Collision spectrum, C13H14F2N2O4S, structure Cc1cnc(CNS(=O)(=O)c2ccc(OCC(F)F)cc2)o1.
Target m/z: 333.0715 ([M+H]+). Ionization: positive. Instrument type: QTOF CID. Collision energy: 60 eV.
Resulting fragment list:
* (77.039 10)
* (83.029 64)
* (84.045 5)
* (92.026 53)
* (96.045 100)
* (109.028 6)
* (109.045 31)
* (111.025 24)
CCS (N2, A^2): 175.4
